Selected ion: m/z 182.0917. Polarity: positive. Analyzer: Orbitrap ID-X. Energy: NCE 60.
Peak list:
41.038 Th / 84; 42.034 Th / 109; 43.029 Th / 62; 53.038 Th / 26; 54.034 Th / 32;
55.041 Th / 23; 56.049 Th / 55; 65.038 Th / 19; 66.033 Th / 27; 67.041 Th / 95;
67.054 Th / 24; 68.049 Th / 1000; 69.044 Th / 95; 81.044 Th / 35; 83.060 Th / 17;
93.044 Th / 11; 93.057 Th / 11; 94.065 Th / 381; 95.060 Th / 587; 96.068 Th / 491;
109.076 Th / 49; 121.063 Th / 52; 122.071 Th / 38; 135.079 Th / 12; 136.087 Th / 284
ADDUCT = [M+H]+
FORMULA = C8H11N3O2
SMILES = Cn1nc(C2CC2)nc1CC(=O)O
